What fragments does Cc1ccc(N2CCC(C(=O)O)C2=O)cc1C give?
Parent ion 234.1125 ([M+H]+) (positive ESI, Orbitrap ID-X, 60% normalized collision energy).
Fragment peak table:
S (>30%)	41.038 [C3H5+], 69.033 [C4H5O+], 105.070 [C8H9+], 123.080, 130.065 [C9H8N+], 131.073 [C9H9N+], 132.080 [C9H10N+], 144.081 [C10H10N+], 145.088 [C10H11N+], 146.060 [C9H8NO+], 160.112 [C11H14N+]
M (5-30%)	134.096 [C9H12N+]
